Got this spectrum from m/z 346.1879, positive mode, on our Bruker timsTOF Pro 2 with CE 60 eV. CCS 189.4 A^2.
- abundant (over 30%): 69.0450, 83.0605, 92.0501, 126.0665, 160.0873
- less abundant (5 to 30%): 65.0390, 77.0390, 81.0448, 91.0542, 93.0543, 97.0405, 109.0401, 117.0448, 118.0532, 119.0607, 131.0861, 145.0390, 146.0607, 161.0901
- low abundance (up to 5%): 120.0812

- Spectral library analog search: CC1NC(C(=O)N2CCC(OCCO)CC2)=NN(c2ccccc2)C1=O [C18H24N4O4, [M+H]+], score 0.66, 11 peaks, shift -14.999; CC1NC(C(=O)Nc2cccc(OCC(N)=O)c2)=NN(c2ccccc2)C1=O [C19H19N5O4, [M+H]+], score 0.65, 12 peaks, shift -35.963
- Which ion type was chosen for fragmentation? [M+H]+
- Candidate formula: C17H23N5O3
- Lost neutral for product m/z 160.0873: C8H14N2O3
- Diagnostic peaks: 77.0390 = phenyl
- So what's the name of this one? N-tert-butyl-2-[(5-methyl-6-oxo-1-phenyl-1,4,5,6-tetrahydro-1,2,4-triazin-3-yl)formamido]acetamide
- Predicted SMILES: c1cccc(N2N=C(C(=O)NCC(=O)NC(C)(C)C)NC(C)C2=O)c1
